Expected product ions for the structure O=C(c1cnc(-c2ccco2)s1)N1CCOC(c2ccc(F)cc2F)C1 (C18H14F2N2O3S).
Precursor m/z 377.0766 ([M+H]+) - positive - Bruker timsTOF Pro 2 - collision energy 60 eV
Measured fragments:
strong (>30%): 110.991 150.002 124.023 127.036 94.030
medium (5-30%): 122.007 152.017 109.047 123.015 123.998 141.052 80.051
CCS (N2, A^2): 184.5
